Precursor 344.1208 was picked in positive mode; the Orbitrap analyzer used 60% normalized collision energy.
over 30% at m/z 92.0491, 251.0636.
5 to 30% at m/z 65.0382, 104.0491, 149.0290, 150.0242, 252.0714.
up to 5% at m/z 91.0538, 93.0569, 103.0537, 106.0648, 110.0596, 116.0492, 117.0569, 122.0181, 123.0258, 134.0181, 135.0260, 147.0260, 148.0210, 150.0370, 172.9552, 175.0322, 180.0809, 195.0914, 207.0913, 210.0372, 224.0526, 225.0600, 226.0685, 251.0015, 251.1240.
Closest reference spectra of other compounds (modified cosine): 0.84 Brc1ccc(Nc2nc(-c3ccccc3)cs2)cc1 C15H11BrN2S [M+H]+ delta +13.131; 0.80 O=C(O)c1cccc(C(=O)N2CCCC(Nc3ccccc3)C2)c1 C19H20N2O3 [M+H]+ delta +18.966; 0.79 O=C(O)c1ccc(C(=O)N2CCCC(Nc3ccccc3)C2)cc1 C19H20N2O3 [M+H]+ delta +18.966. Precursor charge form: [M+H]+. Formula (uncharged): C21H17N3S. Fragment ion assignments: 252.0714 C15H12N2S+; 251.0636 C15H11N2S+; 93.0569 C6H7N+; 92.0491 C6H6N+. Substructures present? benzene ring; pyridine; thiazole. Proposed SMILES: c1ccc(N=c2scc(-c3ccccc3)n2Cc2cccnc2)cc1.
